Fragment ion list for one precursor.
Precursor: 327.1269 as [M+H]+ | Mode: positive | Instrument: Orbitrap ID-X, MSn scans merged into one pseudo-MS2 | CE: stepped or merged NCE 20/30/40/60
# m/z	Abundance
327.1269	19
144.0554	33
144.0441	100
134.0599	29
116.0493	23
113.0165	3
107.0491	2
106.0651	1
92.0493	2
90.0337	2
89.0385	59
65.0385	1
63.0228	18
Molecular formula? C17H18N4OS. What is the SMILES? O=C(NC1CCN(c2nccs2)CC1)c1ccc2cc[nH]c2c1.
